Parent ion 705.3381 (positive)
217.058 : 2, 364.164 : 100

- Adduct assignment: [2M+Na]+
- Anyone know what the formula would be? C19H23N3O3
- Which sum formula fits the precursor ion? C38H46N6NaO6+
- What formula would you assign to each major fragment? 364.164 C19H23N3NaO3+
- Equivalents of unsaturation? 10
- SMILES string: C(C(=O)N1c2ccccc2CCC1C)n1nc(C)c(C)c(CO)c1=O
- Instrument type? Bruker timsTOF Pro 2
- Energy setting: 60 eV
- Collision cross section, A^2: 261.5
